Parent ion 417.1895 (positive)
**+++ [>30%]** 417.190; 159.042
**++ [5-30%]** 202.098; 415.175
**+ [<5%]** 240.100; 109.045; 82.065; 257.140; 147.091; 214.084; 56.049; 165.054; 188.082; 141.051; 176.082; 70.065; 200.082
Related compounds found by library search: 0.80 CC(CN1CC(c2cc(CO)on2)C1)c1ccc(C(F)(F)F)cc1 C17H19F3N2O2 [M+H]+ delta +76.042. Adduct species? [M+H]+. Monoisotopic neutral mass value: 416.1824. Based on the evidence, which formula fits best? C22H23F3N4O. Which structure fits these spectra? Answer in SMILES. Cn1nc(C2CCN(Cc3cccc(C(F)(F)F)c3)CC2)n(-c2ccccc2)c1=O. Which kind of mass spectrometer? Orbitrap ID-X. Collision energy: NCE 20/45/60 merged.
